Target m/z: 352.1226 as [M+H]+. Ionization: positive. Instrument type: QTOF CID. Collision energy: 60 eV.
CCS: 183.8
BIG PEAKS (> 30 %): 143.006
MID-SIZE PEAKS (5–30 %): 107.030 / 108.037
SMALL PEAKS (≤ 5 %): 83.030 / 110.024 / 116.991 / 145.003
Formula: C17H19ClFN3O2
Groups: amide; tertiary amine; benzene ring; piperidine; aryl fluoride; aryl chloride
Smiles: Cc1cc(C(=O)NC2CCCN(Cc3ccc(F)cc3Cl)C2)no1
